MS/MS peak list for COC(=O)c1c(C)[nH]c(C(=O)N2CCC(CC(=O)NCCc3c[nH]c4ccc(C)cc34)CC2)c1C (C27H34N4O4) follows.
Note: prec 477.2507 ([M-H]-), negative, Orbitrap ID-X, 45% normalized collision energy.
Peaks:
strong (>30%): 298.192 [C18H24N3O-]
medium (5-30%): 445.224 [C26H29N4O3-] 141.103 [C7H13N2O-]
